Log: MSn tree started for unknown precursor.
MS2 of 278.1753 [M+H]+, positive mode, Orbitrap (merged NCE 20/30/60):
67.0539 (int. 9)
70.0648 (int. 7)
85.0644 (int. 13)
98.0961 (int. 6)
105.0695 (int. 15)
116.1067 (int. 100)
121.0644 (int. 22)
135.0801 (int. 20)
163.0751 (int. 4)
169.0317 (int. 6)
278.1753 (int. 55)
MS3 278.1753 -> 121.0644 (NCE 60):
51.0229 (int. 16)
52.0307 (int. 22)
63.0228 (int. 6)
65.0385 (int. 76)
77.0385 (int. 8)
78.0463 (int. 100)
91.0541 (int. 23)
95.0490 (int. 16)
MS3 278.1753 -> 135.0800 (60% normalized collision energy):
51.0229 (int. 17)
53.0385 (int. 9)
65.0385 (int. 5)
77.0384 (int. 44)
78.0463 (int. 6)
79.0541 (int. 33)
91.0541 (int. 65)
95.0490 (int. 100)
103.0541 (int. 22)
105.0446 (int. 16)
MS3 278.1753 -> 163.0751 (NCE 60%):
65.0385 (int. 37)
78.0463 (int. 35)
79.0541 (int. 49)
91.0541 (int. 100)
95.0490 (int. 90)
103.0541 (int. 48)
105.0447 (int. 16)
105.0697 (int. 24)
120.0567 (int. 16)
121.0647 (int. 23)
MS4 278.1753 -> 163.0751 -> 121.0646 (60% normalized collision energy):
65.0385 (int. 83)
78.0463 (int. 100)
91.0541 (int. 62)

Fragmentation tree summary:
C16H24NO3+ -(C8H15NO2)-> C8H9O+
C16H24NO3+ -(C7H13NO2)-> C9H11O+
C16H24NO3+ -(C6H13NO)-> C10H11O2+ -(C2H2O)-> C8H9O+
{"formula": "C16H23NO3", "smiles": "COc1cccc(CCC(=O)N(C)CC2CCCO2)c1"}
